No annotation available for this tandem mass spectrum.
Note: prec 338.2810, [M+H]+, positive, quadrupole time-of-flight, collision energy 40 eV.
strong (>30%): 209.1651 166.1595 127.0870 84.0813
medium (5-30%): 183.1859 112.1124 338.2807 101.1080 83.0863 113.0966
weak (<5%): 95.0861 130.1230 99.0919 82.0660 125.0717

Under [M+H]+, neutral M equals 338.2810 - 1.0073 = 337.2737 Da.
Of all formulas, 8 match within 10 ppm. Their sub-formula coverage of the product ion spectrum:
C12H35N9S +0.3 ppm, 29%
C19H35N3O2 +2.4 ppm, 97%
C12H32FN9O +6.9 ppm, 32%
C14H33F2N7 -8.4 ppm, 29%
C24H35N -9.6 ppm, 43%
m/z 209.1651 cannot arise from C24H35N, but from C19H35N3O2 it is readily C12H21N2O+.
With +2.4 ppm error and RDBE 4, C19H35N3O2 fits the fragments better than the alternatives.
Assign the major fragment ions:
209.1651 C12H21N2O+, loss of C7H15NO
183.1859 C11H23N2+, loss of C8H13NO2
166.1595 C11H20N+, loss of C8H16N2O2
127.0870 C6H11N2O+, loss of C13H25NO
84.0813 C5H10N+, loss of C14H26N2O2
Structural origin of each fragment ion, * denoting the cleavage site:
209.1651 *C(=O)NCC1CCCN1C1CCCCC1
183.1859 *NCC1CCCN1C1CCCCC1
166.1595 *CC1CCCN1C1CCCCC1
127.0870 *C(=O)NCC1CCCN1*
Verdict: CC(NC(=O)NCC1CCCN1C1CCCCC1)C1CCOCC1 (formula C19H35N3O2).
